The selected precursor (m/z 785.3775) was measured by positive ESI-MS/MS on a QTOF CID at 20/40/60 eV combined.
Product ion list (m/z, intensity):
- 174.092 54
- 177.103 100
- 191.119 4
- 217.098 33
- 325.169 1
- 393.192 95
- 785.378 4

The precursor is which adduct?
[2M+H]+
Chemical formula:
C22H24N4O3
Annotate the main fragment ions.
393.192 C22H25N4O3+, 217.098 C12H13N2O2+, 191.119 C11H15N2O+, 177.103 C10H13N2O+, 174.092 C11H12NO+
Write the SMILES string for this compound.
COc1ccc2[nH]cc(CCNC(=O)Nc3ccc(NC(=O)C4CC4)cc3)c2c1
